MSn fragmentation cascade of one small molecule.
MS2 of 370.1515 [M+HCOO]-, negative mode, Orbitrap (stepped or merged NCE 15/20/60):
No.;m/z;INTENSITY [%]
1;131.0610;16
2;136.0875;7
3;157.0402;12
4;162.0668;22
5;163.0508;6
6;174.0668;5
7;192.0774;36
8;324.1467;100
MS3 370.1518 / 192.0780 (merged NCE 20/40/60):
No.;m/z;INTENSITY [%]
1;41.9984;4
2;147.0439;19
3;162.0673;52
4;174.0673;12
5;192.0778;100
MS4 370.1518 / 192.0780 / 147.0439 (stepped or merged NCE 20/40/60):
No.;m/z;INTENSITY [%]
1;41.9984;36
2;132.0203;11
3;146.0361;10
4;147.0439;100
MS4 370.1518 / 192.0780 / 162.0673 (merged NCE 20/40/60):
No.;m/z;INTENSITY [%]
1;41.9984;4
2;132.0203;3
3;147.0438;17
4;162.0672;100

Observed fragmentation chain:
C18H20N5O4-, minus C9H10N2O2 gives C9H10N3O2-, minus C2H5O gives C7H5N3O-
C18H20N5O4-, minus C9H10N2O2 gives C9H10N3O2-, minus CH2O gives C8H8N3O-
Molecular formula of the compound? C17H19N5O2. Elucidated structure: O=C(Cc1ccc2cn[nH]c2c1)Nc1cc(C2CCOCC2)[nH]n1. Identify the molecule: 2-(1H-indazol-6-yl)-N-[5-(oxan-4-yl)-1H-pyrazol-3-yl]acetamide.
